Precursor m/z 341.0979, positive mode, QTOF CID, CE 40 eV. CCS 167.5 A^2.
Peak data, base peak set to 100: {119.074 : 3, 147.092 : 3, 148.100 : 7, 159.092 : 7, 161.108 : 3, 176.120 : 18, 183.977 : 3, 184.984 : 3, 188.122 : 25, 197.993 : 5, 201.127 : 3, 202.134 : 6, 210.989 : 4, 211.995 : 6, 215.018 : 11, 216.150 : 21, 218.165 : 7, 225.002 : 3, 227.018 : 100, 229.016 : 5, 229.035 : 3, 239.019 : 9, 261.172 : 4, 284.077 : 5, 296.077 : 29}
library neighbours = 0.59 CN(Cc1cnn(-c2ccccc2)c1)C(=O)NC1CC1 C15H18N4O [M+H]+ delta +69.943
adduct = [M+H]+
formula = C14H21BrN4O
groups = amide; tertiary amine; pyridine; aryl bromide
smiles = CCC(C(N)=O)N1CCc2c(Br)cnc(N(C)C)c2C1
name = 2-[5-bromo-8-(dimethylamino)-1,2,3,4-tetrahydro-2,7-naphthyridin-2-yl]butanamide
